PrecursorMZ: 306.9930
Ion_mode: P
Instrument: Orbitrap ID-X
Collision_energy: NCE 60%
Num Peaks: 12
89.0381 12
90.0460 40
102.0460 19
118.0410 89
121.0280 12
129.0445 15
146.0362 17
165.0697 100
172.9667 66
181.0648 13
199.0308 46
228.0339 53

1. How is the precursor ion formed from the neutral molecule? [M+H]+
2. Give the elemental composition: C15H8Cl2O3
3. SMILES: O=c1cc(Oc2c(Cl)cccc2Cl)c2ccccc2o1
